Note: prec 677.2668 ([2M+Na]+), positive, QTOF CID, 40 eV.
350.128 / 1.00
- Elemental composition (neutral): C18H18FN3O2
- Which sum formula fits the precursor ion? C36H36F2N6NaO4+
